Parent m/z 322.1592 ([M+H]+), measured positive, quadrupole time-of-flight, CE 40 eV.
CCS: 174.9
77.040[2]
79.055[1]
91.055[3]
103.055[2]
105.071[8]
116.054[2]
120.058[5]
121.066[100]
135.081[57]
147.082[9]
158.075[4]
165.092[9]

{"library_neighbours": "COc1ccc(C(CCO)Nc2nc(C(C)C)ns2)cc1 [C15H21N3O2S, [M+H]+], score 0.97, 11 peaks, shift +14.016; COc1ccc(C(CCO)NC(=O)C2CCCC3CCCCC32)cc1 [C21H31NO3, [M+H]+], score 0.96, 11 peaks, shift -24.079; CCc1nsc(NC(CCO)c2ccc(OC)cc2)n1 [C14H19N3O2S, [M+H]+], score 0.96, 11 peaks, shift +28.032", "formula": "C16H23N3O2S", "precursor_ion": "C16H24N3O2S+", "smiles": "COc1ccc(C(CCO)Nc2nc(CC(C)C)ns2)cc1"}
